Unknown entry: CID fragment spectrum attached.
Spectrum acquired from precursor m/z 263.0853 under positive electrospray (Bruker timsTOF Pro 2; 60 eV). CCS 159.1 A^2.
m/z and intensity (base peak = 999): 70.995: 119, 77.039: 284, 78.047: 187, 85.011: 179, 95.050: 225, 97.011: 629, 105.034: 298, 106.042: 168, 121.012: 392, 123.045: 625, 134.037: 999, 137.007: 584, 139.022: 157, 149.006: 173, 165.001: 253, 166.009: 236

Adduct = [M+H]+
Formula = C13H14N2O2S
Groups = phenol; secondary amine; benzene ring; pyrrolidine; thiazole
Smiles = Oc1ccc(-c2csc(C3CCNC3)n2)c(O)c1
